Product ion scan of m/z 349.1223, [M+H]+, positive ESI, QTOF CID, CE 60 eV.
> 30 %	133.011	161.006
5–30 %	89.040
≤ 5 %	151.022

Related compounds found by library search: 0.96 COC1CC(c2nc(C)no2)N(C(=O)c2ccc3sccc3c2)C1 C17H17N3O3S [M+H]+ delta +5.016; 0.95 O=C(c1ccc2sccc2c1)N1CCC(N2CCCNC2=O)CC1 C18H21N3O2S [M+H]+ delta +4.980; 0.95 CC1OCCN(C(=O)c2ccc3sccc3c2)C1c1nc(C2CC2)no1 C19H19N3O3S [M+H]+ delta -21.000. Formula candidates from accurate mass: C10H17F5N6S (-1.5 ppm), C17H20N2O4S (+1.9 ppm), C13H19F2N4O3P (-3.6 ppm), C8H19F3N8S2 (+6.9 ppm); 91 CHNOPSFCl formulas within 10 ppm. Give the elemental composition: C17H20N2O4S. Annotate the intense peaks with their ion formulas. 161.006 C9H5OS+, 133.011 C8H5S+. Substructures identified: carboxylic acid; amide; tertiary amine; benzene ring; morpholine; thiophene. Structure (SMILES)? CN(CC(=O)O)CC1CN(C(=O)c2ccc3sccc3c2)CCO1. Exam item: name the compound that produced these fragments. 2-({[4-(1-benzothiophene-5-carbonyl)morpholin-2-yl]methyl}(methyl)amino)acetic acid.
